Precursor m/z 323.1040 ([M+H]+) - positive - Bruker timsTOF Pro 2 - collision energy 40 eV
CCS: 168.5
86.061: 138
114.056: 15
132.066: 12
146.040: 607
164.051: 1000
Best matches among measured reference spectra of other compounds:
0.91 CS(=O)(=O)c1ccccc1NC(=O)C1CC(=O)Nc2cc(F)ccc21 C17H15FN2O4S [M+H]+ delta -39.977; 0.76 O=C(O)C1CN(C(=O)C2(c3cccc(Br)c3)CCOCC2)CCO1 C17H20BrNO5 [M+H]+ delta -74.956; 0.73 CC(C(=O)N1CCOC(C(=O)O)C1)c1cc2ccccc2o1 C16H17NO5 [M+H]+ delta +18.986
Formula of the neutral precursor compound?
C15H15FN2O5
The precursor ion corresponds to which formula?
C15H16FN2O5+
Product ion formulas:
164.051 C9H7FNO+; 146.040 C9H5FN+; 86.061 C4H8NO+
SMILES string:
O=C1CC(C(=O)N2CCOC(C(=O)O)C2)c2ccc(F)cc2N1
